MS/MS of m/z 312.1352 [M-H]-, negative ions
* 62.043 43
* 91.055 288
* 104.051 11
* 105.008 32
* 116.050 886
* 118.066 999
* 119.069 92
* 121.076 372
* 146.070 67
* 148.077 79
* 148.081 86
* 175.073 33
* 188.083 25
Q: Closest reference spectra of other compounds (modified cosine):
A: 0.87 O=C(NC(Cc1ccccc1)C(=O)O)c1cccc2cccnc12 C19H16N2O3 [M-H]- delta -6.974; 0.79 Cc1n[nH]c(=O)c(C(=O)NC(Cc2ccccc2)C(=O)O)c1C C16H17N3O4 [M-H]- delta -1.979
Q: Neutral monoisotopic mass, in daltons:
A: 313.1426
Q: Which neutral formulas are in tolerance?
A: C17H19N3O3 (-0.5 ppm), C12H28ClN3S2 (+3.7 ppm), C15H24NO4P (-5.8 ppm); 35 CHNOPSFCl formulas within 10 ppm
Q: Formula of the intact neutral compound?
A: C17H19N3O3
Q: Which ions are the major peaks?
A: 121.076 C7H9N2-, 118.066 C8H8N-, 116.050 C8H6N-
Q: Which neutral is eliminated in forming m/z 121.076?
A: C10H9NO3
Q: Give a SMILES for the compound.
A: CCc1nnc(C)cc1C(=O)NC(Cc1ccccc1)C(=O)O
Q: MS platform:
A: Bruker timsTOF Pro 2
Q: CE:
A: 60 eV
Q: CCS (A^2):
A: 186.7
